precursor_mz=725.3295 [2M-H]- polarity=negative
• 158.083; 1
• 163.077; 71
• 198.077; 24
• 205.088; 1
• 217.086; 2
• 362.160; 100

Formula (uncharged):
C19H25NO6
Q: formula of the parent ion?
C38H49N2O12-
Equivalents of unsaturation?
8
Structure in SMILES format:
CC1(C)Cc2cccc(OCC(=O)N(CC(=O)O)C3CCOCC3)c2O1
Which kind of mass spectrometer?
Bruker timsTOF Pro 2
Collision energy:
40 eV
CCS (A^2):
266.9
